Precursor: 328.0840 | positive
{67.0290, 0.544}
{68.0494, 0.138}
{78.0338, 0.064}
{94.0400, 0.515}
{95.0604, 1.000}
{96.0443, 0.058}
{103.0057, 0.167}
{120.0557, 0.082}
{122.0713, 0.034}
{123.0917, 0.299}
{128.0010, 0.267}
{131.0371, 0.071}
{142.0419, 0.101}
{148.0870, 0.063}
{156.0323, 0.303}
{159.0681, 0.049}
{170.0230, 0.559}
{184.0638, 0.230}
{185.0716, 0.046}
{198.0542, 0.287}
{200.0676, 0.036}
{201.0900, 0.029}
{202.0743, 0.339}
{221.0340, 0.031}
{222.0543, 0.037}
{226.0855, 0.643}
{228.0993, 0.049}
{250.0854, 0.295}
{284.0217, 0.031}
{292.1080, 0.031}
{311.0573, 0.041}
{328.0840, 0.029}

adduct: [M+H]+
formula: C12H15Cl2N7
fragments: 228.0993 C10H10N7+, 185.0716 C8H12ClN3+, 184.0638 C8H11ClN3+, 156.0323 C6H7ClN3+, 148.0870 C8H10N3+, 128.0010 C4H3ClN3+, 120.0557 C6H6N3+, 94.0400 C4H4N3+
smiles: CCN(CC)c1cc(Cl)nc(Nc2cc(Cl)nc(N)n2)n1
instrument: Orbitrap ID-X
collision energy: 60% (normalized)
